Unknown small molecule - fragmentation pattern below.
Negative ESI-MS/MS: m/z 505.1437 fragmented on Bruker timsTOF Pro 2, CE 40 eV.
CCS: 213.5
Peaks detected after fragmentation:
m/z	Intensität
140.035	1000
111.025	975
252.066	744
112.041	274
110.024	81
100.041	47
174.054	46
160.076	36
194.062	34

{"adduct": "[2M-H]-", "formula": "C12H12FNO4", "smiles": "O=C(COc1ccccc1F)NC1(C(=O)O)CC1"}
